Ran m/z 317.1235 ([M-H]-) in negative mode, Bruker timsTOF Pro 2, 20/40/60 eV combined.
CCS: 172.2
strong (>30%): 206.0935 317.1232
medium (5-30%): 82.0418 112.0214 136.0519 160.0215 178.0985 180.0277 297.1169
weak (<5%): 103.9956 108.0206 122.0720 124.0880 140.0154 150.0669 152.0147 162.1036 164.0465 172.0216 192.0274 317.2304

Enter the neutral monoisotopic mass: 318.1304
Assign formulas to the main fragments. 297.1169 C13H15F2N4O2-, 206.0935 C10H12N3O2-, 136.0519 C6H6N3O-
Which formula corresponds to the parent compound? C13H17F3N4O2
Functional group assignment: amide, lactam, pyrazole, trifluoromethyl
Structure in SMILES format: CC(C)n1nccc1NC(=O)C1CC(=O)N(CC(F)(F)F)C1
